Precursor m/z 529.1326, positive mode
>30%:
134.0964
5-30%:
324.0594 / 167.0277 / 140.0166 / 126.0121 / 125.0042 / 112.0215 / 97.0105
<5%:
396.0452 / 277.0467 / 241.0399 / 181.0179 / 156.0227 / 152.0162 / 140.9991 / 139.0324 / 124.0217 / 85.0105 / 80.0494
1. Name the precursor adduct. [M]+
2. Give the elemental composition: C23H25N6O5S2+
3. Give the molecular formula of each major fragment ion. 167.0277 C7H7N2OS+; 134.0964 C9H12N+; 126.0121 C4H4N3S+; 125.0042 C4H3N3S+; 112.0215 C5H6NS+
4. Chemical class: Organoheterocyclic compounds > Lactams
5. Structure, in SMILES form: CON=C(C(=O)NC1C(=O)N2C(C(=O)O)=C(C[n+]3cccc4c3CCCC4)CSC12)c1csc(N)n1
6. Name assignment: Cefquinome
7. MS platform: Orbitrap ID-X
8. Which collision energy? merged NCE 15/20/60
